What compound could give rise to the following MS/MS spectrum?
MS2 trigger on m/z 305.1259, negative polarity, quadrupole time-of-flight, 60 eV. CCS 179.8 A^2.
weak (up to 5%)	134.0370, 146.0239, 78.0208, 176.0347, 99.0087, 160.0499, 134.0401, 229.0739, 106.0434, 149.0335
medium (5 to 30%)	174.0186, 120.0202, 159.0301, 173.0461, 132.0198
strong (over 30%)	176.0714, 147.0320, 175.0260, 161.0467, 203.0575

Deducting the [M-H]- adduct from the precursor gives 305.1259 + 1.0073 = 306.1332 Da.
Taking C14H18N4O4 from the 29 candidates at 10 ppm (+1.2 ppm error, RDBE 8).
Fragment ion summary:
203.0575 C9H7N4O2-, loss of C5H10O2
173.0461 C8H5N4O-, loss of C6H12O3
Assigned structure CCn1c(=O)n(CC)c2nc(NC(=O)CCC(=O)O)ccc21; molecular formula C14H18N4O4.
